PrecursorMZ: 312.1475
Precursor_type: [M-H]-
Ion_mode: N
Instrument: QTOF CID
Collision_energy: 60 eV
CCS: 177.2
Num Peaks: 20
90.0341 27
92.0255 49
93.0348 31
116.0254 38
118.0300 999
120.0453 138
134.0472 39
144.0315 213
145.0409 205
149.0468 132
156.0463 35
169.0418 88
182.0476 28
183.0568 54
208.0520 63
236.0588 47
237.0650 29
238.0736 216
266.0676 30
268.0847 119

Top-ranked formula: C16H19N5O2. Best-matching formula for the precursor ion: C16H18N5O2-. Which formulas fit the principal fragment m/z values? 238.0736 C12H8N5O-; 149.0468 C6H5N4O-; 144.0315 C6H2N5-. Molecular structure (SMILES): c1cc(C(CC)Nc2ccc3nnc(CO)n3n2)ccc1OC.
